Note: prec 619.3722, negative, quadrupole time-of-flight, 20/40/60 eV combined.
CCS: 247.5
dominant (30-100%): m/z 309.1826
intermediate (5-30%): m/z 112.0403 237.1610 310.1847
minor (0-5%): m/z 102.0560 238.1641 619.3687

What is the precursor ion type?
[2M-H]-
exact_mass_neutral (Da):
310.1893
What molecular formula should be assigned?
C16H26N2O4
Substructures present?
carboxylic acid; amide; lactam
SMILES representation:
O=C1CC(C(=O)N(C)CCC(=O)O)CN1C1CCC(C)CC1
